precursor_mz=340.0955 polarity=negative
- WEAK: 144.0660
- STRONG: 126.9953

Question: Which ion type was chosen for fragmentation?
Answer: [M-H]-
Question: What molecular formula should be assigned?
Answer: C16H20ClNO5
Question: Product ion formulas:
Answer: 126.9953 C6H4ClO-
Question: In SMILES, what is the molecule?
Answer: O=C(O)CC1CN(C(=O)CCCOc2ccccc2Cl)CCO1
Question: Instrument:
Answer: Bruker timsTOF Pro 2
Question: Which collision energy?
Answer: 40 eV
Question: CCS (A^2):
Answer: 178.8
